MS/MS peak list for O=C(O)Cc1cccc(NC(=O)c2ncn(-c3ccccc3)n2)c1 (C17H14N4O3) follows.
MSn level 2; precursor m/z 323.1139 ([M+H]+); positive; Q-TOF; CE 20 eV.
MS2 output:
mz,intensity
172.0512,137
190.0616,56
277.1090,999
305.1045,45
323.1143,126
CCS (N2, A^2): 181.9
